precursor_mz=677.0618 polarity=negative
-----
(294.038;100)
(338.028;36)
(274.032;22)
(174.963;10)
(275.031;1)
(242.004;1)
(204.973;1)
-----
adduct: [2M-H]-
neutral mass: 339.0343
formula: C12H15ClFNO5S
groups: carboxylic acid; methoxy; sulfonamide; benzene ring; aryl chloride
smiles: COc1c(C(=O)O)cc(Cl)cc1S(=O)(=O)NCC(C)(C)F
instrument: Bruker timsTOF Pro 2
collision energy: 20/40/60 eV combined
ccs: 235.2
